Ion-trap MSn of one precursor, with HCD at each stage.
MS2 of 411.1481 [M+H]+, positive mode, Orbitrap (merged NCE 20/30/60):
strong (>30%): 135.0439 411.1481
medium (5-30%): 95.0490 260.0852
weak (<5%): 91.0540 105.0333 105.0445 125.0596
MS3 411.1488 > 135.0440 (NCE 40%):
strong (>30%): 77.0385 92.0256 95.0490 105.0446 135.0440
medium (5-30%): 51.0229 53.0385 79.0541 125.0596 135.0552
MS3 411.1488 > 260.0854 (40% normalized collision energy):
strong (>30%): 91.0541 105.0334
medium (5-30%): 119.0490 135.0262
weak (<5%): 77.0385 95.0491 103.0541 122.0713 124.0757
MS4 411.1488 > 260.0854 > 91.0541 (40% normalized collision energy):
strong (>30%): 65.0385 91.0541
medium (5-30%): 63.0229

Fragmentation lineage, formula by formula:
C21H23N4O3S+ -(C13H16N4OS)-> C8H7O2+
C21H23N4O3S+ -(C8H9NO2)-> C13H14N3OS+ -(C6H7N3OS)-> C7H7+
1. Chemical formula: C21H22N4O3S
2. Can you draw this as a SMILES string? CCn1c(CNC(=O)c2ccc(OC)cc2)nnc1SCC(=O)c1ccccc1
